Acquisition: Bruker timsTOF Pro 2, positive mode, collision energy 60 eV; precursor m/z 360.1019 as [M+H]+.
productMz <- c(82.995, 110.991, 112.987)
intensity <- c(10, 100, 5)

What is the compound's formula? C17H17N3O4S. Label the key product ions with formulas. 82.995 C4H3S+. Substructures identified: amide; methoxy; benzene ring; thiophene. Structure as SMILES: COc1ccc(CCNC(=O)Cn2nc(-c3cccs3)oc2=O)cc1. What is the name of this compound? N-[2-(4-methoxyphenyl)ethyl]-2-[2-oxo-5-(thiophen-2-yl)-2,3-dihydro-1,3,4-oxadiazol-3-yl]acetamide.
